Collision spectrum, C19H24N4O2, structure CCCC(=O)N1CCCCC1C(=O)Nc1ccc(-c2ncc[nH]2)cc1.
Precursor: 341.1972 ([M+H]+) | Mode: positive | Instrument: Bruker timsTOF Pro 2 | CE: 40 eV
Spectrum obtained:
mass	rel. int.	annotation
84.0819	100	C5H10N+
154.1237	12	C9H16NO+
160.0878	35	C9H10N3+
182.1185	3	C10H16NO2+
230.1295	4	C13H16N3O+
271.1563	2	C15H19N4O+
CCS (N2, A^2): 194.0
